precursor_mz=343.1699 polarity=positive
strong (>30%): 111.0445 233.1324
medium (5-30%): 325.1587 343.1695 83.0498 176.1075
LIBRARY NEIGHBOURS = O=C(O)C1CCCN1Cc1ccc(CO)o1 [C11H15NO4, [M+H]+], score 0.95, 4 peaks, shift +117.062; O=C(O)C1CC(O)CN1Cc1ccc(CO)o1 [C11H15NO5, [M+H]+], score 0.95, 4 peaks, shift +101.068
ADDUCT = [M+H]+
FORMULA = C16H26N2O4S
FRAGMENTS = 325.1587 C16H25N2O3S+, 233.1324 C10H21N2O2S+, 111.0445 C6H7O2+
NEUTRAL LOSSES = H2O (water) to 325.1587
SMILES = O=S(=O)(NC1CCCC1)C1CCCN(Cc2ccc(CO)o2)C1
NAME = N-cyclopentyl-1-{[5-(hydroxymethyl)furan-2-yl]methyl}piperidine-3-sulfonamide
INSTRUMENT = Bruker timsTOF Pro 2
COLLISION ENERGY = 20 eV
